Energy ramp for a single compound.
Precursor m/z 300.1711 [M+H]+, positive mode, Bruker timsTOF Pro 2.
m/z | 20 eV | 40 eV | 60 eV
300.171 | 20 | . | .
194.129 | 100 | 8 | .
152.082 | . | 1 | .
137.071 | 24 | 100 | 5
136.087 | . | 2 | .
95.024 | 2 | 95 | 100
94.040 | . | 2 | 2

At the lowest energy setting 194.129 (C10H16N3O+) is the base peak; at the highest, 95.024 (C4H3N2O+) is.
Question: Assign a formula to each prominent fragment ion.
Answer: 194.129 C10H16N3O+; 137.071 C7H9N2O+; 95.024 C4H3N2O+
Question: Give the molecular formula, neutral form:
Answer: C17H21N3O2
Question: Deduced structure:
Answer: c12ccccc1OC(C)CN(C(=O)c1ccn(C(C)C)n1)C2
